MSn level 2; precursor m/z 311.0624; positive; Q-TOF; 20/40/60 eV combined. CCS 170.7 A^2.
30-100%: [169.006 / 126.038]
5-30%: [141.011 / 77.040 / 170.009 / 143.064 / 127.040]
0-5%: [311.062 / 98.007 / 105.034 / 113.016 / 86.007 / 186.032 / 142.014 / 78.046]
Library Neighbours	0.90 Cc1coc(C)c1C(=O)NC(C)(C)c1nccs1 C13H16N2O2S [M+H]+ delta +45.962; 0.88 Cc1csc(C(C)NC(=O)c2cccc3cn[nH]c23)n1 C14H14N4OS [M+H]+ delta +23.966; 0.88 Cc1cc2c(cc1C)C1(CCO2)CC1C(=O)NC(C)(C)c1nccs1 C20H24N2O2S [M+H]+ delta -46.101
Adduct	[M+H]+
Formula	C14H15ClN2O2S
Fragments	141.011 C7H6ClO+, 126.038 C6H8NS+, 77.040 C6H5+
Diagnostic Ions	105.034 = benzoyl, 77.040 = phenyl
Rdbe	8
Groups	amide, phenol, benzene ring, thiazole, aryl chloride
Smiles	Cc1cc(O)c(Cl)cc1C(=O)NC(C)(C)c1nccs1
